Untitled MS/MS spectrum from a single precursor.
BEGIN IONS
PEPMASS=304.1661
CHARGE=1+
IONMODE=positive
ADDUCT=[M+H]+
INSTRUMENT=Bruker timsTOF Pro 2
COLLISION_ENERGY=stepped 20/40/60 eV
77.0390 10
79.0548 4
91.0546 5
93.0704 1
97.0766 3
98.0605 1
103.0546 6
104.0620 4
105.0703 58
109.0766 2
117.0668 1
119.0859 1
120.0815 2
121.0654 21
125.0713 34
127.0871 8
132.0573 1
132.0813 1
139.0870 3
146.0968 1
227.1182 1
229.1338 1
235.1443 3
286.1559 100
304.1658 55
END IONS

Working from [M+H]+: M = 304.1661 - 1.0073 = 303.1588 Da.
10 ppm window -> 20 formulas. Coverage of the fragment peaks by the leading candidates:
C9H21N9OS -0.5 ppm, 97%
C16H21N3O3 +1.8 ppm, 100%
C11H22ClN7O +4.6 ppm, 95%
C10H22N7O2P +5.2 ppm, 63%
C9H18FN9O2 +6.8 ppm, 63%
Candidate C16H21N3O3 preferred (+1.8 ppm, RDBE 8); candidates such as C9H21N9OS achieve the same coverage only with more heteroatom kinds.
Given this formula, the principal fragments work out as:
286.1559 C16H20N3O2+, loss of water (H2O)
127.0871 C6H11N2O+, loss of C10H11NO2
125.0713 C6H9N2O+, loss of C10H13NO2
121.0654 C8H9O+, loss of C8H13N3O2
105.0703 C8H9+, loss of C8H13N3O3
103.0546 C8H7+, loss of C8H15N3O3
91.0546 C7H7+, loss of C9H15N3O3; benzyl/tropylium
79.0548 C6H7+, loss of C10H15N3O3
77.0390 C6H5+, loss of C10H17N3O3; phenyl
Substructures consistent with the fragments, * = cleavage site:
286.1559 *Cc1cccc(CNC(=O)COc2c(C)nn(C)c2C)c1
127.0871 *Oc1c(C)nn(C)c1C
125.0713 *Oc1c(C)nn(C)c1C
121.0654 *Cc1cccc(CO)c1
Structure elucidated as Cc1nn(C)c(C)c1OCC(=O)NCc1cccc(CO)c1; its formula is C16H21N3O3.
